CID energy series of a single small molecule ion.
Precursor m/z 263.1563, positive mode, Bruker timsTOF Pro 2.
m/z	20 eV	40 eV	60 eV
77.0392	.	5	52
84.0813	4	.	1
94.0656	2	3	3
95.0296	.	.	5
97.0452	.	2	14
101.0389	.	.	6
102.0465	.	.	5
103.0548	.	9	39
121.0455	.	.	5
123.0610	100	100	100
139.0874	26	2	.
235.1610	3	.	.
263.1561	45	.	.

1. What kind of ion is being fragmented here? [M+H]+
2. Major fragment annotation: 139.0874 C7H11N2O+; 123.0610 C8H8F+; 103.0548 C8H7+; 97.0452 C6H6F+
3. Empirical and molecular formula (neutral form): C15H19FN2O
4. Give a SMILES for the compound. Cc1cc(CN2CCCC23CCNC3=O)ccc1F
